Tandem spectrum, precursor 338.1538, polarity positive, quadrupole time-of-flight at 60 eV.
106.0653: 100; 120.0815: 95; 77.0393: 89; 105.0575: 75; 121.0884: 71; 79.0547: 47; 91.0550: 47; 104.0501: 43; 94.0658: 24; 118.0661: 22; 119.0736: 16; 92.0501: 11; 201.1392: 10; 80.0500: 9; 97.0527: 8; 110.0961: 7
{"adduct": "[M+H]+", "formula": "C16H23N3O3S", "fragments": "121.0884 C8H11N+; 120.0815 C8H10N+; 106.0653 C7H8N+; 105.0575 C7H7N+; 104.0501 C7H6N+; 91.0550 C7H7+; 79.0547 C6H7+; 77.0393 C6H5+", "diagnostic_ions": "77.0393 = phenyl", "groups": "lactam, aniline nitrogen, sulfonamide, benzene ring, piperidine", "smiles": "CN(C)c1cccc(S(=O)(=O)N2CCC3(CC2)CNC(=O)C3)c1"}
